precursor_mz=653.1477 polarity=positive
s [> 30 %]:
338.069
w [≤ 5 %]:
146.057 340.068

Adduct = [2M+Na]+
Formula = C14H13N5O2S
Smiles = O=S(=O)(c1cccc2cccnc12)N1CCCn2ncnc21
Name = 8-{4H,5H,6H,7H-[1,2,4]triazolo[1,5-a]pyrimidine-4-sulfonyl}quinoline
Instrument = Bruker timsTOF Pro 2
Collision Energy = 40 eV
Ccs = 234.3
